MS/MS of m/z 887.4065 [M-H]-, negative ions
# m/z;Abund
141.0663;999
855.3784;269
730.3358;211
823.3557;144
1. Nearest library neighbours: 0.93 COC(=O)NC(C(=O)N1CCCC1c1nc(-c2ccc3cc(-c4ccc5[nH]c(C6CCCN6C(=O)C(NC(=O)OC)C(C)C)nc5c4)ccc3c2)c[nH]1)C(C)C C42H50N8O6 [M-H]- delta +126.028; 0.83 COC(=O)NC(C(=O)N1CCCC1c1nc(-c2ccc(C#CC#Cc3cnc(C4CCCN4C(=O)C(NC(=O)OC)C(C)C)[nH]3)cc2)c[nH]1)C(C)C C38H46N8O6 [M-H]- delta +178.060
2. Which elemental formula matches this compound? C49H54F2N8O6
3. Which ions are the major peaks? 855.3784 C48H49F2N8O5-, 141.0663 C6H9N2O2-
4. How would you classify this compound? Benzenoids / Fluorenes
5. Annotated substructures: amide, methoxy, carbamate, benzene ring, piperidine, pyrrolidine, imidazole
6. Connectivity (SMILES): COC(=O)NC(C(=O)N1CC2(CC2)CC1c1ncc(-c2ccc3c(c2)C(F)(F)c2cc(-c4ccc5nc(C6C7CCC(C7)N6C(=O)C(NC(=O)OC)C(C)C)[nH]c5c4)ccc2-3)[nH]1)C(C)C
7. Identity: Ledipasvir
8. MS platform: Orbitrap ID-X
9. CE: 30% (normalized)
